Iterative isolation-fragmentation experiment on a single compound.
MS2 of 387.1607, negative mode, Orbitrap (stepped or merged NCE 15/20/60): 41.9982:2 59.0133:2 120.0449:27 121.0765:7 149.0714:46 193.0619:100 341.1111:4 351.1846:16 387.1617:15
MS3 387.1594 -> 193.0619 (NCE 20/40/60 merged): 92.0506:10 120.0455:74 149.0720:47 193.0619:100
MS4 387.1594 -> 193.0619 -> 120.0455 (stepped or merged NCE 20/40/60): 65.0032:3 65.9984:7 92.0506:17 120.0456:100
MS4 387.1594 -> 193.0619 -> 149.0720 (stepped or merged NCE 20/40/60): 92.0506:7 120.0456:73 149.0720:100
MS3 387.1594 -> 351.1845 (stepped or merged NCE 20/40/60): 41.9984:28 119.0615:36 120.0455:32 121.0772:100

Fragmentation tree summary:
C20H24ClN4O2- -(ClH)-> C20H23N4O2-
{"adduct": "[M+Cl]-", "formula": "C20H24N4O2", "smiles": "C1CCC(NC(=O)c2n[nH]c3c2CCCC3)CN1C(=O)c1ccccc1"}
